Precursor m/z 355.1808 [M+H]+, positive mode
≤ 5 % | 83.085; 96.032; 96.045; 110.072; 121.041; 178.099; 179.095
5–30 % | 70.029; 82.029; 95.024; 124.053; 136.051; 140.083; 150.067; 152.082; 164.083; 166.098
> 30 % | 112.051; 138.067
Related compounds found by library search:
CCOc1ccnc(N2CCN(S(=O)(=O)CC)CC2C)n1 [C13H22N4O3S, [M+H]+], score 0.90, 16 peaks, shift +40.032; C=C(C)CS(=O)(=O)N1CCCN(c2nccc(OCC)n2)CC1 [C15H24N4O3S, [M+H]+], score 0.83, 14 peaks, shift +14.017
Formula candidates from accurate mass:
C24H22N2O (+0.9 ppm), C12H25F2N6O2P (-2.7 ppm), C16H26N4O3S (+2.7 ppm), C8H22F4N8O3 (-4.4 ppm), C20H28ClFO2 (-7.5 ppm); 49 CHNOPSFCl formulas within 10 ppm
Predicted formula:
C16H26N4O3S
Peak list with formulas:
166.098 C8H12N3O+, 140.083 C6H10N3O+, 138.067 C6H8N3O+, 136.051 C6H6N3O+, 95.024 C4H3N2O+
Which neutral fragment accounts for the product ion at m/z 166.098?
C8H15NO2S
Suggested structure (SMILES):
O=S(=O)(CC1CCCC1)N1CCN(c2nccc(OCC)n2)CC1
Molecule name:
2-(4-cyclopentylmethanesulfonylpiperazin-1-yl)-4-ethoxypyrimidine
Which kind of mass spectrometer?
Bruker timsTOF Pro 2
Which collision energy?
60 eV
Collision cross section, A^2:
182.5
